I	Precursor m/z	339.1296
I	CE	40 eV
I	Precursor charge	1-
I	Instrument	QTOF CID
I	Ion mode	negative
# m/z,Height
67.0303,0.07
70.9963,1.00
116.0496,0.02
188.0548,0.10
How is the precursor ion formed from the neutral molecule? [M-H]-
What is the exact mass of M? 340.1358
Which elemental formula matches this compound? C18H20N4OS
Which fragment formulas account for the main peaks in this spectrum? 188.0548 C11H10NS-; 67.0303 C3H3N2-
What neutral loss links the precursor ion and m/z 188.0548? C7H9N3O
Molecule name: 2-benzyl-N-[1-(1H-imidazol-1-yl)propan-2-yl]-4-methyl-1,3-thiazole-5-carboxamide
Annotation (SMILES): n1(CC(C)NC(=O)c2sc(Cc3ccccc3)nc2C)ccnc1
